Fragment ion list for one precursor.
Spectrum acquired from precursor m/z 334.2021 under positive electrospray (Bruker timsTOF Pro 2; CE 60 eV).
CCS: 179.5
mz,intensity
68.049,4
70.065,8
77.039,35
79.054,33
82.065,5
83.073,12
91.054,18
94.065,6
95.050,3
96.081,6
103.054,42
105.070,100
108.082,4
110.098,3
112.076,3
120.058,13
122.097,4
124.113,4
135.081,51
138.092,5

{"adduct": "[M+H]+", "formula": "C19H27NO4", "name": "2-(2-ethylphenoxy)-1-[2-(4-hydroxyoxan-3-yl)pyrrolidin-1-yl]ethan-1-one", "smiles": "CCc1ccccc1OCC(=O)N1CCCC1C1COCCC1O"}
